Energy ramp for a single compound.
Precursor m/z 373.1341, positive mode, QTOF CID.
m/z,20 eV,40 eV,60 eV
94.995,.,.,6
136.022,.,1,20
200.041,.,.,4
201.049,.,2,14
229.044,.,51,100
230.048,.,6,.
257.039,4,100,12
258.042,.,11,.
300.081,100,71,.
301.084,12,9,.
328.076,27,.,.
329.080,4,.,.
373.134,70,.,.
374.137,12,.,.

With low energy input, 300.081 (C15H14N3O2S+) is the prominent product ion; with high energy input, 229.044 (C12H9N2OS+) is.
Question: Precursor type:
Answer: [M+H]+
Question: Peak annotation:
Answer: 328.076 C16H14N3O3S+; 300.081 C15H14N3O2S+; 257.039 C13H9N2O2S+; 229.044 C12H9N2OS+; 201.049 C11H9N2S+
Question: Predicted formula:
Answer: C18H20N4O3S
Question: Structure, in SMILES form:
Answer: N(C)(C)C(=O)C(C)NC(=O)c1sc2nc(-c3ccco3)nc(C)c2c1C
